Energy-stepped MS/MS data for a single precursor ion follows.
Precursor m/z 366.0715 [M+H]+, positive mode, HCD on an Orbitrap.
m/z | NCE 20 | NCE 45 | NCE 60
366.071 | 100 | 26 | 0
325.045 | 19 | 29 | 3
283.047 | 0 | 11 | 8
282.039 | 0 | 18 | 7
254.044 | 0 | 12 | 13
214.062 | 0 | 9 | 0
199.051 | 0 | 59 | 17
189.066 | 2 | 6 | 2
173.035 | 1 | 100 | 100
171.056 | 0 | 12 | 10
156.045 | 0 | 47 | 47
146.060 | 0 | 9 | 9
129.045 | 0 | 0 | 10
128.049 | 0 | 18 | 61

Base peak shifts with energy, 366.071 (C19H13FN3O2S+) first, then 173.035 (C9H5N2O2+) at the top of the ramp.
fragments	325.045 C17H10FN2O2S+, 199.051 C11H7N2O2+, 173.035 C9H5N2O2+, 171.056 C10H7N2O+
formula	C19H12FN3O2S
smiles	CC1=NN=C(c2cc3c(F)cccc3s2)c2cc3oc(=O)[nH]c3cc2C1
name	Afizagabar
